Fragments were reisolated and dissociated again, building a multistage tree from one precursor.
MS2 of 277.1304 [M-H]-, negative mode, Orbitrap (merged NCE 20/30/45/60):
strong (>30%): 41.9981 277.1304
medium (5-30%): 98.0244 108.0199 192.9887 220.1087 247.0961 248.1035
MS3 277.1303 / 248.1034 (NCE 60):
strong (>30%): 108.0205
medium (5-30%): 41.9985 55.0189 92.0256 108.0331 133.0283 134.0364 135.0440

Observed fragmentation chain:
C13H17N4O3-, minus CH3N gives C12H14N3O3-
1. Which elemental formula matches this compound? C13H18N4O3
2. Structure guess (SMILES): O=C1CC(C(=O)Nc2cnn(CC3CCCO3)c2)CN1
